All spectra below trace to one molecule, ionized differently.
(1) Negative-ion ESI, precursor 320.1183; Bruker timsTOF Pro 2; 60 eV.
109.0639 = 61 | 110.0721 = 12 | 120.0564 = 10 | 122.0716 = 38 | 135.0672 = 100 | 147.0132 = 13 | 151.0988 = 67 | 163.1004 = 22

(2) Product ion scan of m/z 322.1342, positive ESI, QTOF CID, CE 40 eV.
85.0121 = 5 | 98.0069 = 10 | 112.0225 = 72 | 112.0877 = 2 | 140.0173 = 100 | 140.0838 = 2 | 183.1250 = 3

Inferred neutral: 321.1256 from 320.1183 as [M-H]-; 321.1269 from 322.1342 as [M+H]+
From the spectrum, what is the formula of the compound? C14H19N5O2S
Write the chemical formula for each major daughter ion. from the [M+H]+ precursor, 140.0173 C6H6NOS+, 112.0225 C5H6NS+, 98.0069 C4H4NS+
What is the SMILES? CCc1n[nH]c(C2CN(C(=O)CCc3cscn3)CCO2)n1
